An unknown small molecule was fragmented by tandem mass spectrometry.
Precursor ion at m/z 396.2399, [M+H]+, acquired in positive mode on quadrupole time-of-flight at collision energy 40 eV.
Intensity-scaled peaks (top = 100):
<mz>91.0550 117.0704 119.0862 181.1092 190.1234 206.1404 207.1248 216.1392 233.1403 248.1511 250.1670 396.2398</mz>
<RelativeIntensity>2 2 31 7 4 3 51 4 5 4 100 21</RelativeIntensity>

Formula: C22H29N5O2
Smiles: CCc1ccccc1CC(=O)N1CCN(c2cc(N3CCOCC3)ncn2)CC1
